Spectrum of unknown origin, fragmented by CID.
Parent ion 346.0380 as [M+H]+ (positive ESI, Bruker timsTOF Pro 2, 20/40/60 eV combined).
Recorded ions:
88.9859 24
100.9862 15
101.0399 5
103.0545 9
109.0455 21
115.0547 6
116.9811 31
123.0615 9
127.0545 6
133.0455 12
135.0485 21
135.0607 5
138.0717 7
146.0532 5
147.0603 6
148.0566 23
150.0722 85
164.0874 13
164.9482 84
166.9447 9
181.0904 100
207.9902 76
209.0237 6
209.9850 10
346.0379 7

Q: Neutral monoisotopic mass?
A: 345.0305
Q: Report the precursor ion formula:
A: C14H14F2NO3S2+
Q: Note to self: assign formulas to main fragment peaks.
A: 207.9902 C6H7FNO2S2+, 164.0874 C10H11FN+, 147.0603 C10H8F+, 138.0717 C8H9FN+, 103.0545 C8H7+
Q: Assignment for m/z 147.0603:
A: C10H8F+
Q: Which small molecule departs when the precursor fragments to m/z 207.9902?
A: C8H7FO
Q: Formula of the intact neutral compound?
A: C14H13F2NO3S2
Q: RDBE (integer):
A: 8
Q: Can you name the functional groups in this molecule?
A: sulfonamide; benzene ring; morpholine; thiophene; aryl fluoride
Q: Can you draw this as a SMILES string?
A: c1(C2COCCN2S(=O)(=O)c2sccc2F)cccc(F)c1
